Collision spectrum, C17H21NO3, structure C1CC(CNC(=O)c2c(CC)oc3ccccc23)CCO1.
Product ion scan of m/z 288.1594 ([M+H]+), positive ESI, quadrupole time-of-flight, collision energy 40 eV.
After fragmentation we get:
STRONG: 173.0602 [C11H9O2+] | MEDIUM: 115.0542 [C9H7+], 117.0703 [C9H9+], 145.0645 [C10H9O+], 158.0370 [C10H6O2+] | WEAK: 110.0238, 127.0540 [C10H7+], 130.0413 [C9H6O+]
Ion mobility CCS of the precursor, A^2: 169.4
